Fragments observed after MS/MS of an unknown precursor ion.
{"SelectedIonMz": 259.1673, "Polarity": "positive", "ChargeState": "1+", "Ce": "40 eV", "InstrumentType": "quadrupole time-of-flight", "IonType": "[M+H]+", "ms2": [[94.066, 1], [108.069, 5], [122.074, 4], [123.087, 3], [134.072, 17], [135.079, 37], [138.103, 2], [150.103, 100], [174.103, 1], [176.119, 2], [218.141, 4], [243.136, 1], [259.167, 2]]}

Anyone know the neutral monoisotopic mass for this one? 258.1593. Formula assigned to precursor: C13H19N6+. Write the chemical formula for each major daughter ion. 150.103 C8H12N3+; 135.079 C7H9N3+; 134.072 C7H8N3+; 108.069 C6H8N2+. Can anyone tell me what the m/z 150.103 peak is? C8H12N3+. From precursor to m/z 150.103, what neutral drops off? C5H7N3. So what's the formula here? C13H18N6. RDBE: 8. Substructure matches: aniline nitrogen, pyrimidine. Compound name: 4-[3-(5-methyl-1H-1,2,4-triazol-3-yl)azetidin-1-yl]-6-(propan-2-yl)pyrimidine. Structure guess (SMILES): Cc1nc(C2CN(c3cc(C(C)C)ncn3)C2)n[nH]1.
